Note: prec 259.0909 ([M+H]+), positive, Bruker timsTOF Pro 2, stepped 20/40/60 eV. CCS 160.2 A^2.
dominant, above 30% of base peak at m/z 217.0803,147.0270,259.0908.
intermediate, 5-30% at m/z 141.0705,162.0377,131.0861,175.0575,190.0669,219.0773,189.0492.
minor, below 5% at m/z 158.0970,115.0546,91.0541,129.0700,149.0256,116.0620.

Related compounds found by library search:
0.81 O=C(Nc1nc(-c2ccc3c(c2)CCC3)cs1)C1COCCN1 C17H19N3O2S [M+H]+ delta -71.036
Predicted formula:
C14H14N2OS
Give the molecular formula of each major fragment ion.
217.0803 C12H13N2S+, 189.0492 C10H9N2S+, 115.0546 C9H7+, 91.0541 C7H7+
Diagnostic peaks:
91.0541 = benzyl/tropylium
Structure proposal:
CC(=O)Nc1nc(-c2ccc3c(c2)CCC3)cs1
